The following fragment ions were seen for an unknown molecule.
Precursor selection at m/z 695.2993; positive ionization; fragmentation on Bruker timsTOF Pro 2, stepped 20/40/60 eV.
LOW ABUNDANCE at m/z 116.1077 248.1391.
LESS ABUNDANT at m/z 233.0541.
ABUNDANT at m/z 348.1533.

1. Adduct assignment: [2M+H]+
2. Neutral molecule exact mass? 347.1457
3. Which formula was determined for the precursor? C30H41F6N6O6+
4. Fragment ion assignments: 348.1533 C15H21F3N3O3+, 116.1077 C6H14NO+
5. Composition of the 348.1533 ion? C15H21F3N3O3+
6. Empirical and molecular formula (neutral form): C15H20F3N3O3
7. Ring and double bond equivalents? 6
8. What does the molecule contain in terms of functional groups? urea; pyridine; morpholine; trifluoromethyl
9. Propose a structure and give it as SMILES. CC1CN(C(=O)NCc2ccncc2OCC(F)(F)F)CC(C)O1
